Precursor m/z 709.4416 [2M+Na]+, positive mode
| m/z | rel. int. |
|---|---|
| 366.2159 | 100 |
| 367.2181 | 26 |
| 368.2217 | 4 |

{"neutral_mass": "343.2260", "formula": "C20H29N3O2", "precursor_ion": "C40H58N6NaO4+", "instrument": "Bruker timsTOF Pro 2", "collision_energy": "40 eV", "ccs": "275.2"}
